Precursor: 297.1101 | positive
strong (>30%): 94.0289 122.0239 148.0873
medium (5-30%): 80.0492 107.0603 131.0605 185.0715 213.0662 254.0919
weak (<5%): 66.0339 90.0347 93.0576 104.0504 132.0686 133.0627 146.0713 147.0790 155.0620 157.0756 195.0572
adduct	[M+H]+
candidate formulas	C12H25O2PS2 (-1.8 ppm), C14H12N6O2 (+2.2 ppm), C13H16N2O6 (+6.7 ppm), C9H18FN4O4P (-7.2 ppm), C11H18F2N2O3S (+7.4 ppm); 43 CHNOPSFCl formulas within 10 ppm
formula	C14H12N6O2
fragments	213.0662 C12H9N2O2+; 185.0715 C11H9N2O+; 122.0239 C6H4NO2+; 94.0289 C5H4NO+; 80.0492 C5H6N+; 66.0339 C4H4N+
groups	amide, benzene ring, pyridine
smiles	Cc1nnnn1-c1cccc(NC(=O)c2ccc(=O)[nH]c2)c1
instrument	Bruker timsTOF Pro 2
collision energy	40 eV
ccs	175.8
